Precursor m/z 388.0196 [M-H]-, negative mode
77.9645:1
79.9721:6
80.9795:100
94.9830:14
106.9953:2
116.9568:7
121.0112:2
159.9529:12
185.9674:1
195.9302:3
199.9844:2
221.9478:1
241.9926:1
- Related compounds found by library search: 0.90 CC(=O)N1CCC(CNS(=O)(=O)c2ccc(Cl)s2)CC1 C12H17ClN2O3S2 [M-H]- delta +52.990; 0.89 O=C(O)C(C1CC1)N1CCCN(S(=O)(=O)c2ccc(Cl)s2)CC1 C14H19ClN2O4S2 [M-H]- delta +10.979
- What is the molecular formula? C14H16ClN3O4S2
- formula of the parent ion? C14H15ClN3O4S2-
- Major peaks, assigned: 195.9302 C4H3ClNO2S2-, 159.9529 C4H2NO2S2-, 116.9568 C4H2ClS-, 80.9795 C4HS-, 79.9721 C4S-
- Top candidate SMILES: O=S(=O)(NCC1CCC(c2nc(C3CC3)no2)O1)c1ccc(Cl)s1
- Instrument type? Bruker timsTOF Pro 2
- CE: 60 eV
- CCS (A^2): 187.0
